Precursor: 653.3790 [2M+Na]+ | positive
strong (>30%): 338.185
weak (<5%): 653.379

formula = C18H25N3O2
instrument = Bruker timsTOF Pro 2
collision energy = 20 eV
ccs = 259.8
